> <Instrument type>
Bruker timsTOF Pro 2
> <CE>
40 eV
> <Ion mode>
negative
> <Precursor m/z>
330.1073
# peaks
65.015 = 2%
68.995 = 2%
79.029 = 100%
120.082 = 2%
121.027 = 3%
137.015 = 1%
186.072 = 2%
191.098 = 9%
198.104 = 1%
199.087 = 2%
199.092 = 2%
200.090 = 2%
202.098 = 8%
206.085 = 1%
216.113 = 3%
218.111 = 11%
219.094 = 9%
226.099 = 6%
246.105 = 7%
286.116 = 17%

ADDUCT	[M-H]-
FRAGMENTS	286.116 C13H15F3N3O-, 226.099 C13H12N3O-, 202.098 C11H12N3O-, 79.029 C4H3N2-
NEUTRAL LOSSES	CO2 (carbon dioxide) to 286.116
FORMULA	C14H16F3N3O3
RDBE	7
SMILES	O=C(O)c1cnc(C(=O)NC(C2CCCCC2)C(F)(F)F)cn1
NAME	5-[(1-cyclohexyl-2,2,2-trifluoroethyl)carbamoyl]pyrazine-2-carboxylic acid
